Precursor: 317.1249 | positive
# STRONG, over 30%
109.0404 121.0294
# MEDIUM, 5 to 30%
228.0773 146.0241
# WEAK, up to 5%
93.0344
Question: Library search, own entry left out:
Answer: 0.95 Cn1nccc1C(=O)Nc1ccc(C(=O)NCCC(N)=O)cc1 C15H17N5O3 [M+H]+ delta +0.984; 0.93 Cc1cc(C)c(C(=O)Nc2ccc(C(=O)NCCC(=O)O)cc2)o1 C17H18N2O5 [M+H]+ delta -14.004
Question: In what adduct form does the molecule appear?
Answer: [M+H]+
Question: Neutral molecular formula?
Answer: C15H16N4O4
Question: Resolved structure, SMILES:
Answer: Cn1nccc1C(=O)Nc1ccc(C(=O)NCCC(=O)O)cc1
Question: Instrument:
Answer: Bruker timsTOF Pro 2
Question: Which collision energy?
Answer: 40 eV
Question: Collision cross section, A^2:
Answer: 182.1
